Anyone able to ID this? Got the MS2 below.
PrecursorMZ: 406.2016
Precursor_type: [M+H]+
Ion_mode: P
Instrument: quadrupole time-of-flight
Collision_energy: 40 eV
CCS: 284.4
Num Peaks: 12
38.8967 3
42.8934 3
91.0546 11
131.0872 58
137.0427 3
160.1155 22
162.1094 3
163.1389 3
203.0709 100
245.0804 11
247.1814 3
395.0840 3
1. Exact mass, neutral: 405.1940
2. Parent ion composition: C25H28NO4+
3. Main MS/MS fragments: 203.0709 C12H11O3+; 131.0872 C10H11+; 91.0546 C7H7+
4. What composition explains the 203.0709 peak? C12H11O3+
5. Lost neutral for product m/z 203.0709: C13H17NO
6. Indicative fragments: 91.0546 = benzyl/tropylium
7. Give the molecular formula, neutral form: C25H27NO4
8. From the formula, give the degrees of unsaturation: 13
9. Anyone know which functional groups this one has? amide, methoxy, benzene ring
10. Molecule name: 3-(7-methoxy-4-methyl-2-oxo-2H-chromen-3-yl)-N-methyl-N-(1,2,3,4-tetrahydronaphthalen-1-yl)propanamide
11. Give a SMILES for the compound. COc1ccc2c(C)c(CCC(=O)N(C)C3CCCc4ccccc43)c(=O)oc2c1
